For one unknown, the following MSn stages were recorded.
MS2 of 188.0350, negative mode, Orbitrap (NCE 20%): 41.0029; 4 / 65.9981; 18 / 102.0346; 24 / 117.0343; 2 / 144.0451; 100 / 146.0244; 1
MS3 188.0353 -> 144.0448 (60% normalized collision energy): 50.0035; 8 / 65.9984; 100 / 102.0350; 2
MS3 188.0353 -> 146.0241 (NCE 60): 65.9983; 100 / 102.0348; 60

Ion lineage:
C10H6NO3- -(CO2)-> C9H6NO-
C10H6NO3- -(C2H2O)-> C8H4NO2-
Adduct	[M-H]-
Formula	C10H7NO3
Smiles	c1(-c2ccccc2)oncc1C(=O)O
